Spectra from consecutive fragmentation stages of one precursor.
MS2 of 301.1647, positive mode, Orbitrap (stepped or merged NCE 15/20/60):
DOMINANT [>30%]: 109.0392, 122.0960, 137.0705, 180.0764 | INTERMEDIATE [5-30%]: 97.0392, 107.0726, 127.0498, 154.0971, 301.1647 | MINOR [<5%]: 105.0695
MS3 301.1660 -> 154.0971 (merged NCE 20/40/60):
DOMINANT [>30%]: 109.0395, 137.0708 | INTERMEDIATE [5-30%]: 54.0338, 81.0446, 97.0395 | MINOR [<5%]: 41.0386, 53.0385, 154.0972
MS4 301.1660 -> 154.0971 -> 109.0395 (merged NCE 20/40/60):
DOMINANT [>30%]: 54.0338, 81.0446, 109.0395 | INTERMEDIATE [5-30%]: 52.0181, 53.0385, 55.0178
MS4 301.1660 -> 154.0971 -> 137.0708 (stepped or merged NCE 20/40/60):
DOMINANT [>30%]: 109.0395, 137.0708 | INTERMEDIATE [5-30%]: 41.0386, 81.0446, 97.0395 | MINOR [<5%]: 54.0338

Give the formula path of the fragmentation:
C16H21N4O2+ -(C9H9NO)-> C7H12N3O+ -(C2H7N)-> C5H5N2O+
C16H21N4O2+ -(C9H9NO)-> C7H12N3O+ -(H3N)-> C7H9N2O+
Fragmented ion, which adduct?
[M+H]+
What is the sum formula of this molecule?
C16H20N4O2
Proposed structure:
Cc1ccc(NC(=O)NCCCn2ncccc2=O)c(C)c1
